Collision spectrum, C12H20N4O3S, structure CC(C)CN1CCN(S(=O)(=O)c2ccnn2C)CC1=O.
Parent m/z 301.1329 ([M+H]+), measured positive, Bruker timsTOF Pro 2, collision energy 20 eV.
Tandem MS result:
ms2 = {100.113: (4, "C6H14N+"), 139.124: (3, "C8H15N2+"), 145.007: (3, "C4H5N2O2S+"), 155.119: (11, "C8H15N2O+"), 191.086: (5, "C7H15N2O2S+"), 202.065: (7, "C7H12N3O2S+"), 217.076: (9, "C7H13N4O2S+"), 245.071: (12, "C8H13N4O3S+"), 273.138: (50, "C11H21N4O2S+"), 301.133: (100, "C12H21N4O3S+")}
Ion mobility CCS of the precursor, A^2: 166.2
